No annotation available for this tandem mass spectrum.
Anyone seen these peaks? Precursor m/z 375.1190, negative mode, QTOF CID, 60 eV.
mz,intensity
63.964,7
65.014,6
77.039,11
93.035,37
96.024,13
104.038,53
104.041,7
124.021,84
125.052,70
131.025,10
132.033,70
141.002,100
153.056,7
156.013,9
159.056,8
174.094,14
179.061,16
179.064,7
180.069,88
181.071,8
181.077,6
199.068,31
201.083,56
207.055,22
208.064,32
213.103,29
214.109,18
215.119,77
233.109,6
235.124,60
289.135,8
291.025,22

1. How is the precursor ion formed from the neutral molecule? [M-H]-
2. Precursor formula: C19H20FN2O3S-
3. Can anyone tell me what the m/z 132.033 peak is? C7H4N2O-
4. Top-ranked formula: C19H21FN2O3S
5. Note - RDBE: 10
6. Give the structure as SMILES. C1CCCC(C(=O)Nc2cc(NS(=O)(=O)c3ccccc3)ccc2F)C1
